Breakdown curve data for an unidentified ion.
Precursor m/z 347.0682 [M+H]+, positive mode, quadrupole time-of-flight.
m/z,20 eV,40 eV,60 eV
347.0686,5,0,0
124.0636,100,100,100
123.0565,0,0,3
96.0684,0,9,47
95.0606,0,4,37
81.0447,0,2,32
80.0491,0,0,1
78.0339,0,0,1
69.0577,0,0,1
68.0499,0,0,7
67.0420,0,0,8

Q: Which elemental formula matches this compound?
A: C14H13F3N2O3S
Q: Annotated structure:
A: n1(C)cccc(NS(=O)(=O)c2cc(C(F)(F)F)ccc2C)c1=O
